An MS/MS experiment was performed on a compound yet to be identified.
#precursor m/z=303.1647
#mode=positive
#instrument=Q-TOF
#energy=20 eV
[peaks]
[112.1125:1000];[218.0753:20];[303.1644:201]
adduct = [M+H]+
neutral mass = 302.1565
precursor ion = C16H23N4S+
fragments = 112.1125 C7H14N+
formula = C16H22N4S
rdbe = 8
groups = tertiary amine; thioether; benzene ring; piperidine
smiles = C1CCCN(CCSc2nncn2-c2ccccc2C)C1
